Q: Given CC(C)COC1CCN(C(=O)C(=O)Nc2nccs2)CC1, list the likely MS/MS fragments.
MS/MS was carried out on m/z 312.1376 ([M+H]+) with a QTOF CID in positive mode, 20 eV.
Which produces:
- DOMINANT, > 30 %: 84.0809 [C5H10N+]	126.9966 [C4H3N2OS+]	158.1547 [C9H20NO+]	312.1383 [C14H22N3O3S+]
- INTERMEDIATE, 5–30 %: 128.0712 [C6H10NO2+]	154.9914 [C5H3N2O2S+]	184.1341 [C10H18NO2+]	238.0651 [C10H12N3O2S+]
